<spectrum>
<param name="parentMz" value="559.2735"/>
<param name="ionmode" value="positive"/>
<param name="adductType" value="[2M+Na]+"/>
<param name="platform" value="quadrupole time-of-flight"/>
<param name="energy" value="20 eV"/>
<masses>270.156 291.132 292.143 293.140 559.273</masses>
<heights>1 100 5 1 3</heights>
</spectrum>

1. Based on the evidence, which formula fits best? C13H20N2O4
2. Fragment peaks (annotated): 291.132 C13H20N2NaO4+
